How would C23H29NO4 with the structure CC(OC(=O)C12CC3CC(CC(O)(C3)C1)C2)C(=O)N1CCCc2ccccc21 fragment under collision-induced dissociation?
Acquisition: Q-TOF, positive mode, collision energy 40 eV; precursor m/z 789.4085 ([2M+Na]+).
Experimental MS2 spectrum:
{251.130, 8}
{406.200, 100}
Collision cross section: 276.7
